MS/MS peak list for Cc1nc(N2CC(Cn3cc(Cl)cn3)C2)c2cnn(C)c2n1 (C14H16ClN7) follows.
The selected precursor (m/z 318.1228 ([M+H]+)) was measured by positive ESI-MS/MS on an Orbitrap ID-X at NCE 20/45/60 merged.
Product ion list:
115.0056:8[C4H4ClN2+] 119.0603:3[C7H7N2+] 147.0664:26[C7H7N4+] 155.0368:17[C7H8ClN2+] 155.0492:3 176.0931:29[C8H10N5+] 216.1244:52[C11H14N5+] 318.1228:100[C14H17ClN7+]
